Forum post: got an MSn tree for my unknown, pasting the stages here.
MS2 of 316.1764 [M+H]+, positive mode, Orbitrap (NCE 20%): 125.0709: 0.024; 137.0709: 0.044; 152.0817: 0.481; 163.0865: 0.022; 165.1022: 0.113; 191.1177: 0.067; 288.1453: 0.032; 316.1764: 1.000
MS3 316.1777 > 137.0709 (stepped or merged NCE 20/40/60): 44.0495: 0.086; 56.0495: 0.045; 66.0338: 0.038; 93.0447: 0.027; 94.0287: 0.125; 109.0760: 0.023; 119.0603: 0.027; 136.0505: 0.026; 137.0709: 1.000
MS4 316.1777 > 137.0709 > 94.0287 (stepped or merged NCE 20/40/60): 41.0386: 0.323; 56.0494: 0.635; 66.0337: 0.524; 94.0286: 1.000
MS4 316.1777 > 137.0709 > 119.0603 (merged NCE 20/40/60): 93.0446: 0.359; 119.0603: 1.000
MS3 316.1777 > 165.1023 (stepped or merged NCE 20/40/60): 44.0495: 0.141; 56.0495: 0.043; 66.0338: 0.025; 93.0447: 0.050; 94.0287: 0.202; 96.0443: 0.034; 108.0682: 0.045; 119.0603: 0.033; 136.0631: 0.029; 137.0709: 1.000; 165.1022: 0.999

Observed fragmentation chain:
C16H22N5O2+ -(C9H13N3O)-> C7H9N2O+ -(C2H5N)-> C5H4NO+
C16H22N5O2+ -(C9H13N3O)-> C7H9N2O+ -(H2O)-> C7H7N2+
C16H22N5O2+ -(C7H9N3O)-> C9H13N2O+
Formula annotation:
C16H21N5O2
Resolved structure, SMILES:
N1(c2nccc(OC)n2)CCN(c2cccc(OCC)n2)CC1
Annotated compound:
2-[4-(6-ethoxypyridin-2-yl)piperazin-1-yl]-4-methoxypyrimidine
